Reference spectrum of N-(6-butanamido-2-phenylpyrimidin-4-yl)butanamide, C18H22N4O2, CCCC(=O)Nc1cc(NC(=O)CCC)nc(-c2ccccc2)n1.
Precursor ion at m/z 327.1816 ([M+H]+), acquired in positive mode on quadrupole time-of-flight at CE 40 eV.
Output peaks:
m/z (Th)    Rel. Int. % annotation
-----------------------------------
187.099     100         C10H11N4+
188.096     12
257.140     7           C14H17N4O+
104.050     4
84.056      3
121.077     2
Collision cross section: 188.3
